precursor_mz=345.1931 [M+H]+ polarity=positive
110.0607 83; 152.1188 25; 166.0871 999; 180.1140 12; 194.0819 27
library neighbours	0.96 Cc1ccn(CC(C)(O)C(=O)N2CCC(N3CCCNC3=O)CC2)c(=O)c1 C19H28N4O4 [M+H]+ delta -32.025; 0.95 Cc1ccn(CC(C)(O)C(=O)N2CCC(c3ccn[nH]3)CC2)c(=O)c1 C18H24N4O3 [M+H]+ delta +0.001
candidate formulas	C18H24N4O3 (+2.9 ppm), C14H29FO8 (+3.4 ppm), C13H24F4N4O2 (+6.6 ppm); 42 CHNOPSFCl formulas within 10 ppm
formula	C18H24N4O3
fragments	166.0871 C9H12NO2+, 110.0607 C6H8NO+
rdbe	9
groups	amide, alcohol, pyridine, piperidine, imidazole
smiles	Cc1ccn(CC(C)(O)C(=O)N2CCC(c3ncc[nH]3)CC2)c(=O)c1
instrument	Bruker timsTOF Pro 2
collision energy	40 eV
ccs	179.1
